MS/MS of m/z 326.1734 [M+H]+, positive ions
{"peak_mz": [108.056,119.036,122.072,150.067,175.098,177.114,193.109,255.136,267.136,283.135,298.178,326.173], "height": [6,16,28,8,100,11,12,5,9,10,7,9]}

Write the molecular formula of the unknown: C16H19N7O
MS2 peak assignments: 177.114 C9H13N4+, 175.098 C9H11N4+, 150.067 C7H8N3O+, 122.072 C6H8N3+, 119.036 C5H3N4+
Which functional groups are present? amide, pyrimidine
Candidate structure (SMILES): C(c1ncccn1)N(C)C(=O)c1cc(C(C)(C)C)n2ncnc2n1
Instrument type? Bruker timsTOF Pro 2
Collision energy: 40 eV
CCS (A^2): 178.3
